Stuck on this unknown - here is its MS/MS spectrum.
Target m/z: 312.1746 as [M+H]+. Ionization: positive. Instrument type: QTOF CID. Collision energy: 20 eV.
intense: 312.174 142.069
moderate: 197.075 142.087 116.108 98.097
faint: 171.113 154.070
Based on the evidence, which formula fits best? C15H25N3O2S
Proposed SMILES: CC(C)Cc1ncc(CNC(=O)N2CCC(C(C)O)C2)s1
